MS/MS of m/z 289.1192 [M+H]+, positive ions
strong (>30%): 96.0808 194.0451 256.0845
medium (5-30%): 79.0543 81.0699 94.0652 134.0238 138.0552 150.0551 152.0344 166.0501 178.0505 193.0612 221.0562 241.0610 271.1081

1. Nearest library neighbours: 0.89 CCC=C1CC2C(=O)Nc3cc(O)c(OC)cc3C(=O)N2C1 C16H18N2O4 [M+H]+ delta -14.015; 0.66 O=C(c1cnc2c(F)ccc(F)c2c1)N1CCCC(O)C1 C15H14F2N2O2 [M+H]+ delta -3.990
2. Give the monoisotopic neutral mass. 288.1110
3. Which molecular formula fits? C15H16N2O4
4. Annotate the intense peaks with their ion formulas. 256.0845 C14H12N2O3+; 194.0451 C9H8NO4+; 166.0501 C8H8NO3+; 138.0552 C7H8NO2+; 96.0808 C6H10N+
5. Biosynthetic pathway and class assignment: Alkaloids / Anthranilic acid alkaloids
6. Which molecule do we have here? Oxotomaymycin
7. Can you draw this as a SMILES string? C12CC(=CC)CN1C(=O)c1cc(OC)c(O)cc1NC2=O
8. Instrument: Orbitrap ID-X
9. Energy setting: NCE 45
